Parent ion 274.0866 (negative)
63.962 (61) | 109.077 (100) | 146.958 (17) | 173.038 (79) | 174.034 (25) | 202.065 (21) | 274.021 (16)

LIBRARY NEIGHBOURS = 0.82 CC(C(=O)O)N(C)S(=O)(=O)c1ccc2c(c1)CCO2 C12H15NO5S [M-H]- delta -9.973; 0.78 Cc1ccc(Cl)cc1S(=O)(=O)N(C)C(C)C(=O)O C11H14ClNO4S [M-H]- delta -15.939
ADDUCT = [M-H]-
CANDIDATE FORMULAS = C10H17N3O4S (-0.4 ppm), C8H19FNO6P (+1.7 ppm), C9H15FN5O2P (-3.1 ppm), C11H18FN3S2 (+4.6 ppm); 15 CHNOPSFCl formulas within 5 ppm
FORMULA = C10H17N3O4S
FRAGMENTS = 202.065 C7H12N3O2S-; 174.034 C5H8N3O2S-; 173.038 C6H9N2O2S-; 109.077 C6H9N2-; 63.962 O2S-
GROUPS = carboxylic acid, sulfonamide, imidazole
NAME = (2S)-2-(N-methyl-1-ethyl-2-methyl-1H-imidazole-4-sulfonamido)propanoic acid
SMILES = CCn1cc(S(=O)(=O)N(C)C(C)C(=O)O)nc1C
INSTRUMENT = Orbitrap ID-X
COLLISION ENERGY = 45% (normalized)
